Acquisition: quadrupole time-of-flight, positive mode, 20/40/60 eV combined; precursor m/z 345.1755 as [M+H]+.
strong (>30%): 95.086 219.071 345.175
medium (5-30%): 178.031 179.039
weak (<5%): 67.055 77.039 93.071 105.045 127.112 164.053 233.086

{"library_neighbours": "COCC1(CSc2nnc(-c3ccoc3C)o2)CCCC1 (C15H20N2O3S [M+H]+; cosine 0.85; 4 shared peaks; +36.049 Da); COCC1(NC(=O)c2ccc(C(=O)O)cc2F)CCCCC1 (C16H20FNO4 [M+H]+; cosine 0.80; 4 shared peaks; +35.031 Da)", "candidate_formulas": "C18H24N4OS (+3.3 ppm), C20H22F2N2O (-5.2 ppm), C15H28N4OS2 (-6.5 ppm), C13H24F4N4S (+7.1 ppm), C12H29FN4O2S2 (-9.8 ppm); 49 CHNOPSFCl formulas within 10 ppm", "formula": "C18H24N4OS", "fragments": "219.071 C10H11N4S+; 179.039 C7H7N4S+; 127.112 C8H15O+; 95.086 C7H11+; 93.071 C7H9+; 67.055 C5H7+", "smiles": "C=CCn1c(SCC2(COC)CCCC2)nnc1-c1cccnc1"}
